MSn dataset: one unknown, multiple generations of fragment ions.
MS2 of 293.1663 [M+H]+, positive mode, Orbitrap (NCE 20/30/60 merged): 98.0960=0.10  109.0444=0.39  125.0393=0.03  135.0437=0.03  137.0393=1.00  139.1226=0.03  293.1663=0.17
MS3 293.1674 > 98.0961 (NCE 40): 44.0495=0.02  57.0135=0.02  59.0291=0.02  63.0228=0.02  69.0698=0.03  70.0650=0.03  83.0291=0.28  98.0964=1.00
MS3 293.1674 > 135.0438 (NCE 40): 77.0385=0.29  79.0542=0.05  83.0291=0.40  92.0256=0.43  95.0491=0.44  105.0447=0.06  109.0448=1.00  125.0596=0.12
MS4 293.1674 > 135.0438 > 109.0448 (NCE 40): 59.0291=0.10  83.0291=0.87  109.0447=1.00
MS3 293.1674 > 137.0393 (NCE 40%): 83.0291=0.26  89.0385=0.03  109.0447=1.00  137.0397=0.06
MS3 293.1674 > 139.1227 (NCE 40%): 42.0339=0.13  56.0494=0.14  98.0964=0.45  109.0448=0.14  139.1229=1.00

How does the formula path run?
C16H22FN2O2+ -(C10H10FNO2)-> C6H12N+
C16H22FN2O2+ -(C8H16N2O)-> C8H6FO+
C16H22FN2O2+ -(C8H7FO2)-> C8H15N2+
Provide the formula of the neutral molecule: C16H21FN2O2
Candidate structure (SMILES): CC(=O)NCC1CCN(C(=O)c2ccc(F)cc2C)CC1
